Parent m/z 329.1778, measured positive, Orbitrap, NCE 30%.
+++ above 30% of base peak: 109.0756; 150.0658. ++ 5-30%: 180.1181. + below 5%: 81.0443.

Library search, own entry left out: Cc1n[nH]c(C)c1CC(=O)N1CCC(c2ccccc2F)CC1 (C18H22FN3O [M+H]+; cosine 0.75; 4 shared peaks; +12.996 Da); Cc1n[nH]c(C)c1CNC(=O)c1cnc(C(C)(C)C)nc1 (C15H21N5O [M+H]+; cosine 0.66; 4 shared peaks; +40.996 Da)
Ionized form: [M+H]+
Monoisotopic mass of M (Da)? 328.1699
Formula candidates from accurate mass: C10H23ClF2N8 (+0.9 ppm), C18H21FN4O (+1.8 ppm), C10H25FN6O3S (+3.8 ppm), C8H22F2N10S (-3.8 ppm); 18 CHNOPSFCl formulas within 5 ppm
Determine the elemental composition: C18H21FN4O
Detected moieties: urea; benzene ring; pyrrolidine; pyrimidine; aryl fluoride
Structural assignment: CCc1ncc(NC(=O)N2CCC(Cc3ccc(F)cc3)C2)cn1
